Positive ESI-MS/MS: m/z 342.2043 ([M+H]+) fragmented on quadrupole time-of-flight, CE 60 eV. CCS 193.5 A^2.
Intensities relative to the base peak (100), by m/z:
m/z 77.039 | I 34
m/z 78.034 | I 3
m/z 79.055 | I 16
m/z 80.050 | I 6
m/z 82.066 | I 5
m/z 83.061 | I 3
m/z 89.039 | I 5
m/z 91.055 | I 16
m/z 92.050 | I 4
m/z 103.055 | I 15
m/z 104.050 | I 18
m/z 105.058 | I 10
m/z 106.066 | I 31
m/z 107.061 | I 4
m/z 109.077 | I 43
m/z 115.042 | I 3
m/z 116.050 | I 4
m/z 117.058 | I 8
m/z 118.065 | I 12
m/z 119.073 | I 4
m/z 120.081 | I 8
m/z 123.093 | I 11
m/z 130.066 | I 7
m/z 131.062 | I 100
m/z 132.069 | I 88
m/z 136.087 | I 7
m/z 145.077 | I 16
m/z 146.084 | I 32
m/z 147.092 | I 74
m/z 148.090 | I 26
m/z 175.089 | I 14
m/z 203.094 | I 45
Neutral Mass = 341.1964
Precursor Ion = C17H24N7O+
Formula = C17H23N7O
Groups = amide, pyrazole
Smiles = Cc1nn(C)c(C)c1-c1cc(C(=O)N(C)C(C)c2cnn(C)c2)[nH]n1
